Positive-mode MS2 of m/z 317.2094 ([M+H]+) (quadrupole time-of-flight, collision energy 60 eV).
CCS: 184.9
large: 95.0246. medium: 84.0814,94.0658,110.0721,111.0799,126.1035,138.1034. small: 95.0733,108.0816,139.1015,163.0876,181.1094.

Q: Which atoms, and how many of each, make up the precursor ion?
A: C16H25N6O+
Q: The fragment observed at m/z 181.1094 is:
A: C8H13N4O+
Q: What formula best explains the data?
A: C16H24N6O
Q: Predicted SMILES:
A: C(C)(C)c1nnc(CNC(=O)c2ccn(C3CCCC3)n2)n1C
Q: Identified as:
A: 1-cyclopentyl-N-{[4-methyl-5-(propan-2-yl)-4H-1,2,4-triazol-3-yl]methyl}-1H-pyrazole-3-carboxamide
